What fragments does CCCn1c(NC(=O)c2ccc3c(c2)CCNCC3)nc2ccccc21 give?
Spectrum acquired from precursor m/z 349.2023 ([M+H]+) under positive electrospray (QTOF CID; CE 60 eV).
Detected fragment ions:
91.055 45
115.055 73
117.070 100
128.062 28
129.070 39
130.066 29
131.073 27
157.065 54
Collision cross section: 191.5
